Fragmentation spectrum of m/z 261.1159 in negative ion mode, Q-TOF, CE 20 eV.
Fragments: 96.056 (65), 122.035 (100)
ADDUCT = [M-H]-
FORMULA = C13H15FN4O
SMILES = Cc1cc(NC(=O)NCCc2ccc(F)cc2)[nH]n1
